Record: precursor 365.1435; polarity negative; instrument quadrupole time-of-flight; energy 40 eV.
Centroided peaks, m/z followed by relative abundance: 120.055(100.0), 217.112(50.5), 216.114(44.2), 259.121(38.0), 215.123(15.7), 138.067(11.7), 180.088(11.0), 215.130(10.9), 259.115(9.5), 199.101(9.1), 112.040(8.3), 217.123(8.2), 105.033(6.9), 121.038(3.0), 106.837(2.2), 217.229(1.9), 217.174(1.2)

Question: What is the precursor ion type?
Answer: [M+HCOO]-
Question: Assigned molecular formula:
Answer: C13H19F3N4O2
Question: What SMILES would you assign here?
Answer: NC(=O)CC1(O)CCCN(Cc2nccn2CC(F)(F)F)C1
